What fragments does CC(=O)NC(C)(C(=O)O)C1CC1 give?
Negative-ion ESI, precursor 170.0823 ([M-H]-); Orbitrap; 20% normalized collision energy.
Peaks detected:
  41.0029 8 = C2HO-
  57.0341 17 = C3H5O-
  58.0294 42 = C2H4NO-
  84.0815 4 = C5H10N-
  85.0655 34 = C5H9O-
  126.0922 33 = C7H12NO-
  128.0714 100 = C6H10NO2-
  170.0820 83 = C8H12NO3-
